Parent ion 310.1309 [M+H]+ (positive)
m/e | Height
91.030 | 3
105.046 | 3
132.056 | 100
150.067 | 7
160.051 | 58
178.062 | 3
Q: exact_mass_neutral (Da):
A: 309.1226
Q: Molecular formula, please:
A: C16H15N5O2
Q: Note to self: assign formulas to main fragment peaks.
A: 160.051 C8H6N3O+, 132.056 C7H6N3+
Q: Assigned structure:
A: O=C(c1ccnc2c1ncn2C)N1CC(C)Oc2ncccc21
Q: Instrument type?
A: Bruker timsTOF Pro 2
Q: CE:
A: 40 eV
Q: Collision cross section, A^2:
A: 168.9
